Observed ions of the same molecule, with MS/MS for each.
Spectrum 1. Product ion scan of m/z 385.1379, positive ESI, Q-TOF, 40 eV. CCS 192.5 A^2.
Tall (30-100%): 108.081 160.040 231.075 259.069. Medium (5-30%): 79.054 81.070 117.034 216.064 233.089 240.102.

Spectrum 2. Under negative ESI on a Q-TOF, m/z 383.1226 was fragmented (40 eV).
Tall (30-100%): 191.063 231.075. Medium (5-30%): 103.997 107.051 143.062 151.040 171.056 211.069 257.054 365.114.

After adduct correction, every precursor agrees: 384.1306 from 385.1379 as [M+H]+, 384.1299 from 383.1226 as [M-H]-.
Formula	C18H19F3N2O4
Fragments	from the [M+H]+ precursor, 259.069 C11H10F3N2O2+; 231.075 C10H10F3N2O+; 160.040 C9H6NO2+; 108.081 C7H10N+; 81.070 C6H9+
Smiles	c1(C(=O)NCC(F)(F)F)ccc(C)c(NC(=O)C2CC=CCC2C(=O)O)c1
Name	6-({2-methyl-5-[(2,2,2-trifluoroethyl)carbamoyl]phenyl}carbamoyl)cyclohex-3-ene-1-carboxylic acid
